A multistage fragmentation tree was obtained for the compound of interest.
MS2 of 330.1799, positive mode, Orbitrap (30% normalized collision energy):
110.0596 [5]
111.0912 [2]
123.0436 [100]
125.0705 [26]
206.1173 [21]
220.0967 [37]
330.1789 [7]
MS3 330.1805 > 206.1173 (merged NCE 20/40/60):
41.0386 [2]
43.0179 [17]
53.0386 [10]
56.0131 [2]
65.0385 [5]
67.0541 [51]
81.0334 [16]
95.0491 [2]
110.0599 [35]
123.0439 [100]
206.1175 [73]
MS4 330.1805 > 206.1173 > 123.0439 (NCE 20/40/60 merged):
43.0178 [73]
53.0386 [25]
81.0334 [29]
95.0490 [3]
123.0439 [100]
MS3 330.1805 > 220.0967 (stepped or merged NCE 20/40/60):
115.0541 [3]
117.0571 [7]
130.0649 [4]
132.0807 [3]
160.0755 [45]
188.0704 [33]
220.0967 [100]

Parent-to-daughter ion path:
C18H24N3O3+ -(C6H8N2O)-> C12H16NO2+ -(C5H9N)-> C7H7O2+
C18H24N3O3+ -(C6H10N2)-> C12H14NO3+
- which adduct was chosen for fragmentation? [M+H]+
- Molecular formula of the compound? C18H23N3O3
- Annotated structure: Cc1cc(OC2CCN(C(=O)c3cc(C)oc3C)CC2)nc(C)n1
